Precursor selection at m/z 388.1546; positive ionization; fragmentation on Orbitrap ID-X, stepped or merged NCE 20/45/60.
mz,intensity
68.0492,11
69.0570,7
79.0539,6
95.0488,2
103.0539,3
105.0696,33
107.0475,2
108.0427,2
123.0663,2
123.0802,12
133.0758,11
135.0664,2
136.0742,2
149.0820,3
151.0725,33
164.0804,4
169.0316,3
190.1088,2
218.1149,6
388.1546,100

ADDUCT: [M+H]+
NEUTRAL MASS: 387.1477
CANDIDATE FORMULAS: C9H22F5N7O2S (-0.7 ppm), C17H21N7O2S (-1.1 ppm), C14H30NO7PS (-1.9 ppm), C18H22N5O3P (+3.4 ppm), C12H25N3O11 (-4.1 ppm); 51 CHNOPSFCl formulas within 5 ppm
FORMULA: C17H21N7O2S
FRAGMENTS: 218.1149 C9H12N7+, 151.0725 C5H7N6+, 105.0696 C8H9+, 69.0570 C4H7N+, 68.0492 C4H6N+
SMILES: Cc1ccc(S(=O)(=O)N2CCN(c3ncnc4c3nnn4C)CC2)c(C)c1
